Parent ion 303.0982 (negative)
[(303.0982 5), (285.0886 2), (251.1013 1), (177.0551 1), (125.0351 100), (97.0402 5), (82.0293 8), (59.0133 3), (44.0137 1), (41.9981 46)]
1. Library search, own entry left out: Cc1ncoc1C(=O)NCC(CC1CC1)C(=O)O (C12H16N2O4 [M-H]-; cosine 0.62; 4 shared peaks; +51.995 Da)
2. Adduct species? [M-H]-
3. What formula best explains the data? C15H16N2O5
4. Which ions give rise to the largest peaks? 125.0351 C5H5N2O2-; 97.0402 C4H5N2O-; 82.0293 C4H4NO-; 41.9981 CNO-
5. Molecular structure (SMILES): COc1cccc(C(CC(=O)O)NC(=O)c2ncoc2C)c1
6. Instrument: Orbitrap ID-X
7. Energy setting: NCE 30
